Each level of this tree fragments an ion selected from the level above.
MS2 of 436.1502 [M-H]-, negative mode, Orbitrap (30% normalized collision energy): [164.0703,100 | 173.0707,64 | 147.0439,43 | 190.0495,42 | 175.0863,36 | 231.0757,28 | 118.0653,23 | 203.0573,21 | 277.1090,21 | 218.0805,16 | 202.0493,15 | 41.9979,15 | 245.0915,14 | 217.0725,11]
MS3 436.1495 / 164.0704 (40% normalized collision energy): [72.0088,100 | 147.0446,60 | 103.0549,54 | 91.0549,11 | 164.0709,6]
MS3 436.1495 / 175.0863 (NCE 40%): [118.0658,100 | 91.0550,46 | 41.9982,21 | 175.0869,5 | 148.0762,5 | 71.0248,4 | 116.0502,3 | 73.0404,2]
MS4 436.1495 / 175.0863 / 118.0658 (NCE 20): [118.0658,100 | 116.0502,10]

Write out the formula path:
C23H22N3O6-, minus C13H11NO5 gives C10H11N2O-, minus C2H3NO gives C8H8N-
Formula: C23H23N3O6
Smiles: COc1ccc(-c2ccc(=O)n(CC(=O)NC(Cc3ccccc3)C(=O)O)n2)cc1OC
